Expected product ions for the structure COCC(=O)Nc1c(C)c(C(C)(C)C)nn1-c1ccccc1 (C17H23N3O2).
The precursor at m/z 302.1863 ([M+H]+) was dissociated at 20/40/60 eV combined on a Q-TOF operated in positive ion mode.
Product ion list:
tall, over 30%: 302.187 [C17H24N3O2+]; 186.103 [C11H12N3+]
medium, 5 to 30%: 242.166 [C15H20N3+]; 174.103 [C10H12N3+]; 246.124 [C13H16N3O2+]; 159.091 [C10H11N2+]; 106.065; 130.066; 230.166 [C14H20N3+]
short, up to 5%: 226.134 [C14H16N3+]; 157.076 [C10H9N2+]
Collision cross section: 174.8
